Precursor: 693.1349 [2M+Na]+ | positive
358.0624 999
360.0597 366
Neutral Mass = 335.0724
Formula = C17H15ClFNO3
Instrument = Bruker timsTOF Pro 2
Collision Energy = 40 eV
Ccs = 253.6
